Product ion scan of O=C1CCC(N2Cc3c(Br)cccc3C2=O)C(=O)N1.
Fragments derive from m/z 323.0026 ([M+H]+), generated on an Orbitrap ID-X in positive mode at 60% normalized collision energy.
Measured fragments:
{"mz_values": [211.9707, 249.9862, 84.0440, 133.0520, 143.0726, 184.9692, 193.9597, 209.9552, 168.9646], "intensity_values": [100, 47, 45, 24, 15, 11, 10, 7, 6]}
